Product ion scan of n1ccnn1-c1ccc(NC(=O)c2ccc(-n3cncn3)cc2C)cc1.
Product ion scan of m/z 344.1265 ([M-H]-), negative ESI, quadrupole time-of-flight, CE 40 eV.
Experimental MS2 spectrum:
Abundant, above 30% of base peak: 158.0729 [C9H8N3-],131.0619 | Less abundant, 5-30%: 130.0543,157.0647,344.1263 [C18H14N7O-],68.0253 [C2H2N3-],185.0470 [C9H5N4O-],157.0410 [C9H5N2O-]
CCS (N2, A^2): 188.7
